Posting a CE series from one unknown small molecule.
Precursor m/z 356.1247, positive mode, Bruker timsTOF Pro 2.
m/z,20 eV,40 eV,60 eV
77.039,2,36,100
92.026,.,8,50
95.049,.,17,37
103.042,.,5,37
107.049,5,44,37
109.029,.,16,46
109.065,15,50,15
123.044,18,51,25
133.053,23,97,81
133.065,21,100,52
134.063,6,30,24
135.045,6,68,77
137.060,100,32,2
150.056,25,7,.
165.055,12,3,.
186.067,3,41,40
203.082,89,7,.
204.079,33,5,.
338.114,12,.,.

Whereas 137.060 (C8H9O2+) is the most intense fragment under gentle conditions, 77.039 (C6H5+) prevails under harsh ones.
Question: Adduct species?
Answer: [M+H]+
Question: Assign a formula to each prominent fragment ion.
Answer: 338.114 C18H16N3O4+, 204.079 C10H10N3O2+, 186.067 C10H8N3O+, 165.055 C9H9O3+, 150.056 C8H8NO2+, 137.060 C8H9O2+, 135.045 C8H7O2+, 134.063 C8H8NO+
Question: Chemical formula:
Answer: C18H17N3O5
Question: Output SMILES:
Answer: COc1ccc(OCC(=O)Nc2nonc2-c2ccc(OC)cc2)cc1
